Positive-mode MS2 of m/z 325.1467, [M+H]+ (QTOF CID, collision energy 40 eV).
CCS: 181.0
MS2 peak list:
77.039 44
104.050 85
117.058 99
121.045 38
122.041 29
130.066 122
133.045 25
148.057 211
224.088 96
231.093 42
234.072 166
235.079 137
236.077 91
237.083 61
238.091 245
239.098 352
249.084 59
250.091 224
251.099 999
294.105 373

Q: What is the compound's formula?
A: C18H17FN4O
Q: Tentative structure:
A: CNC(=O)NCc1cn(-c2ccccc2)nc1-c1ccc(F)cc1
